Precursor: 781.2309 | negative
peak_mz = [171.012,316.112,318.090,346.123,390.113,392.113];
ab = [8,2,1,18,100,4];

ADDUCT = [2M-H]-
FORMULA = C18H21N3O5S
FRAGMENTS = 390.113 C18H20N3O5S-; 171.012 C7H7O3S-
GROUPS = carboxylic acid; methoxy; tertiary amine; sulfonamide; benzene ring; pyridine; piperazine
SMILES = COc1ccc(S(=O)(=O)N2CCN(Cc3ncccc3C(=O)O)CC2)cc1
INSTRUMENT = Bruker timsTOF Pro 2
COLLISION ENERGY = 40 eV
CCS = 267.5
